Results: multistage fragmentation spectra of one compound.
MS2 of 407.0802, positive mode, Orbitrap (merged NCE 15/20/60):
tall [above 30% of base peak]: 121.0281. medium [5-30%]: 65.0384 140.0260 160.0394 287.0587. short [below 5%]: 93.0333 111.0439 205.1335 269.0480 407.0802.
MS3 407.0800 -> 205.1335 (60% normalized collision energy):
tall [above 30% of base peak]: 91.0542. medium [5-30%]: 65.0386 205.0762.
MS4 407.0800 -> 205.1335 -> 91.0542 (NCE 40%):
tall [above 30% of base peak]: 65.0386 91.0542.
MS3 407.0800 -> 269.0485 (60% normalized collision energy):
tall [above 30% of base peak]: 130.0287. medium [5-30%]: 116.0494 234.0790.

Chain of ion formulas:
C22H16ClN2O4+ -(C7H6O3)-> C15H10ClN2O+
Adduct: [M+H]+
Formula: C22H15ClN2O4
Smiles: O=C(Nc1ccc(Cl)cc1CN1C(=O)c2ccccc2C1=O)c1ccccc1O
Name: CPPHA
